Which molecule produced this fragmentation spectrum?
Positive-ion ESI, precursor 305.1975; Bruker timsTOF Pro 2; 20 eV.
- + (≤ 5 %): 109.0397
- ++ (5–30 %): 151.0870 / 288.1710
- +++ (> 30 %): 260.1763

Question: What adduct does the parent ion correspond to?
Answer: [M+H]+
Question: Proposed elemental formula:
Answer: C16H24N4O2
Question: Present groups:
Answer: amide, pyrrolidine, pyrazole
Question: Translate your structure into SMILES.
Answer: Cc1cc(C(=O)N2CC3CCCC3C2C(N)=O)nn1C(C)C
